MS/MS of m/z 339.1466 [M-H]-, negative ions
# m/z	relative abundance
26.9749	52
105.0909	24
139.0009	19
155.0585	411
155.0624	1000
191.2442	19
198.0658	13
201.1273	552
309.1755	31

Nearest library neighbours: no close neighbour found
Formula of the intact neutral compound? C18H20N4O3
Formula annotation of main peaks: 155.0624 C10H7N2-
Calc. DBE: 11
Please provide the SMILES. O=C(NCCC(=O)N1CCOCC1)c1cnc(-c2ccccc2)nc1
Instrument: Bruker timsTOF Pro 2
Which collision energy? 40 eV
CCS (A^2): 199.1
